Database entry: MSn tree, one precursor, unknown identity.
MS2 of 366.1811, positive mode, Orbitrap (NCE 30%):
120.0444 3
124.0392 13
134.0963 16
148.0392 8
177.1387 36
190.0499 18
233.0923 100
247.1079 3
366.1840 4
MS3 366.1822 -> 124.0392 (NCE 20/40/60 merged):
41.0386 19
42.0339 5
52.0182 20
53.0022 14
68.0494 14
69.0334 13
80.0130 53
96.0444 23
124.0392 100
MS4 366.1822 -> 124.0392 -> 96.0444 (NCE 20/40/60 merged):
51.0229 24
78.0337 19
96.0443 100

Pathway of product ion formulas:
C21H24N3O3+ -(C15H18N2O)-> C6H6NO2+ -(CO)-> C5H6NO+
Adduct: [M+H]+
Formula: C21H23N3O3
Name: 2-[2-(4-methyl-2-phenylpiperazin-1-yl)-2-oxoethyl]-3,4-dihydro-2H-1,4-benzoxazin-3-one
Smiles: CN1CCN(C(=O)CC2Oc3ccccc3NC2=O)C(c2ccccc2)C1
